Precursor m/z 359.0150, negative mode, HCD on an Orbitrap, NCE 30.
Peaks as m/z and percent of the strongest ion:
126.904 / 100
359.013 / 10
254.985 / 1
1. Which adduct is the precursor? [M-H]-
2. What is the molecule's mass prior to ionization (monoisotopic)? 360.0222
3. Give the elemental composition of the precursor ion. C14H16IO3-
4. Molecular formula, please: C14H17IO3
5. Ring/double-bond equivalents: 6
6. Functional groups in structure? ester; phenol; methoxy; benzene ring
7. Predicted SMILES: COC(=O)C(C)C(c1ccc(I)c(O)c1)C1CC1
